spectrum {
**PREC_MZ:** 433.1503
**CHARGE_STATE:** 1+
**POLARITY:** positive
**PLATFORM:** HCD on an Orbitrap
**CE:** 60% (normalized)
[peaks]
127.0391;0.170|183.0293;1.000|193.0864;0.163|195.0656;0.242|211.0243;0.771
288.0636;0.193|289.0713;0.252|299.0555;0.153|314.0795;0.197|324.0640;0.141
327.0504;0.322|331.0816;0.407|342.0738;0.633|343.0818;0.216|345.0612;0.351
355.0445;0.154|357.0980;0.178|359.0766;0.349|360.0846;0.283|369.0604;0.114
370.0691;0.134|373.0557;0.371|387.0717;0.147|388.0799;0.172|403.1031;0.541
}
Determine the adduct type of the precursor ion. [M+H]+. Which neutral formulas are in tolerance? C17H21N8O4P (+1.6 ppm), C22H24O9 (+2.3 ppm), C20H29FO5S2 (-2.4 ppm), C12H23ClF2N8O5 (-4.1 ppm); 109 CHNOPSFCl formulas within 5 ppm. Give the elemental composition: C22H24O9. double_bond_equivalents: 11. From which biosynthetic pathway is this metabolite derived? Shikimates and Phenylpropanoids; Flavonoids. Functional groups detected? methoxy; benzene ring. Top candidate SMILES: COc1cc(-c2oc3c(OC)c(OC)cc(OC)c3c(=O)c2OC)cc(OC)c1OC. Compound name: Hibiscetin heptamethyl ether. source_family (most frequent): Rutaceae.
